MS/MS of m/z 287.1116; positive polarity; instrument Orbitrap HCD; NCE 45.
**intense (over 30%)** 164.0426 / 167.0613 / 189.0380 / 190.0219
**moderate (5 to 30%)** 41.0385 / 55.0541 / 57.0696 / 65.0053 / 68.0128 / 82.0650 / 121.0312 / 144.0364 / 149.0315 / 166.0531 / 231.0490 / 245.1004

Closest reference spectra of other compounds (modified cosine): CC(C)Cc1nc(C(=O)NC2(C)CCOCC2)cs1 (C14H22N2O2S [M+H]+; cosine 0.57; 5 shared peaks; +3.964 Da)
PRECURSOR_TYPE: [M+H]+
Which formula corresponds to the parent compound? C12H13F3N4O
Which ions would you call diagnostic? 57.0696 = butyl cation
Assigned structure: CCC(C)C1=NN(c2ccc(C(F)(F)F)nn2)C(=O)C1
